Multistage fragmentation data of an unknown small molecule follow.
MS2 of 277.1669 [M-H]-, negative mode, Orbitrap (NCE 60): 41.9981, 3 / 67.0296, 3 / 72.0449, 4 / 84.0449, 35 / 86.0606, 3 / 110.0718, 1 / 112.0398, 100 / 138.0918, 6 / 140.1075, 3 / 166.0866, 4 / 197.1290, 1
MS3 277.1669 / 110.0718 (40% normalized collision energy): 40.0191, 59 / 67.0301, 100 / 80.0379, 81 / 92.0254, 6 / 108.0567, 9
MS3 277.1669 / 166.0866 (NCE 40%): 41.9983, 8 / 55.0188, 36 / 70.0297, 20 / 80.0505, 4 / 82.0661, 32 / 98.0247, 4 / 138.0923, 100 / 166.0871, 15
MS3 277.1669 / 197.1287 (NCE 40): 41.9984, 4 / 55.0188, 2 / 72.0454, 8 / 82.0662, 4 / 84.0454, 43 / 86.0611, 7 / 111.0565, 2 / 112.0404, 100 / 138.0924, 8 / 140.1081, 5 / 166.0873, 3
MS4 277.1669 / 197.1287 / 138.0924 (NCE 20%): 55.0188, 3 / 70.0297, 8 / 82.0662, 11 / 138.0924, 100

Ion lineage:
C14H21N4O2-, minus C9H13NO2 gives C5H8N3-
C14H21N4O2-, minus C5H9N3 gives C9H12NO2-
C14H21N4O2-, minus C4H4N2 gives C10H17N2O2-, minus C2H5NO gives C8H12NO-
1. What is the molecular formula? C14H22N4O2
2. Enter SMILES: CN(Cc1ccn[nH]1)C(=O)CCC(=O)NC1CCCC1
